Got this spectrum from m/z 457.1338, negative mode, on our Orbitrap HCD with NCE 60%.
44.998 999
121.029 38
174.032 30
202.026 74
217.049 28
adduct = [M+HCOO]-
neutral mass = 412.1369
formula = C19H24O10
class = Organic oxygen compounds > Organooxygen compounds > Carbohydrates and carbohydrate conjugates
name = Cnidioside B methyl ester
smiles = COC(=O)CCc1cc2ccoc2c(OC)c1OC1OC(CO)C(O)C(O)C1O
